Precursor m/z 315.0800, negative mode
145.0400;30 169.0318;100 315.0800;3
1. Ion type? [M-H]-
2. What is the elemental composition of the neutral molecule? C16H16N2O3S
3. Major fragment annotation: 169.0318 C8H9O2S-, 145.0400 C8H5N2O-
4. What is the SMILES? Cc1ccc(S(=O)(=O)N2CC(=O)Nc3ccccc32)cc1C
5. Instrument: Orbitrap ID-X
6. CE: NCE 20
